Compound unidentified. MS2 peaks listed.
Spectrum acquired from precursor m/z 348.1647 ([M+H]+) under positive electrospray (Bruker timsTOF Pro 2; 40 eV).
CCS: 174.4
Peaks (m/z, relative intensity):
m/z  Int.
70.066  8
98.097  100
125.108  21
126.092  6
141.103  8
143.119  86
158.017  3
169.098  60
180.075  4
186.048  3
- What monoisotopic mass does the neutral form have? 347.1569
- Assign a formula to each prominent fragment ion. 169.098 C8H13N2O2+; 143.119 C7H15N2O+; 141.103 C7H13N2O+; 125.108 C7H13N2+; 98.097 C6H12N+
- Ion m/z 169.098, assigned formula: C8H13N2O2+
- Lost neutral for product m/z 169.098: C6H8F3N3
- Predicted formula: C14H20F3N5O2
- Which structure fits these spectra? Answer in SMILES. CCN1CCCC(NC(=O)Nc2cnn(CC)c2C(F)(F)F)C1=O
